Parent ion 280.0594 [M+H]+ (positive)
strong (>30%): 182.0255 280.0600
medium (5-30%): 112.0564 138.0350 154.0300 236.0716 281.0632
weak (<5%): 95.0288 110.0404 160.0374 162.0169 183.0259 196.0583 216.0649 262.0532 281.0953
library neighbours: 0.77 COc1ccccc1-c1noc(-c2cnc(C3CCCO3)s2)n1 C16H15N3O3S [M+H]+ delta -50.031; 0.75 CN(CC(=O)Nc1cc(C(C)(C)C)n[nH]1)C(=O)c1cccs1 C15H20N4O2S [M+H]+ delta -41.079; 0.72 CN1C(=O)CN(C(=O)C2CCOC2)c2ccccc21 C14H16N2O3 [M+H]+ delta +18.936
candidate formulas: C11H9F4NO3 (+1.0 ppm), C14H8F3NO2 (+5.1 ppm), C13H10FNO5 (-7.8 ppm); 41 CHNOPSFCl formulas within 10 ppm
formula: C11H9F4NO3
groups: carboxylic acid; amide; benzene ring; trifluoromethyl; aryl fluoride
smiles: CC(C(=O)Nc1ccc(C(=O)O)cc1F)C(F)(F)F
instrument: Bruker timsTOF Pro 2
collision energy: 20 eV
ccs: 153.8
